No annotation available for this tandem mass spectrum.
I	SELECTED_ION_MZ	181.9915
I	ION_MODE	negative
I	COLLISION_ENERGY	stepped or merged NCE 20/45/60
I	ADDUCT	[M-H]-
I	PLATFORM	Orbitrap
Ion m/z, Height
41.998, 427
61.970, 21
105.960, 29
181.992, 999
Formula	C7H5NO3S
Smiles	O=C1NS(=O)(=O)c2ccccc21
Name	saccharin
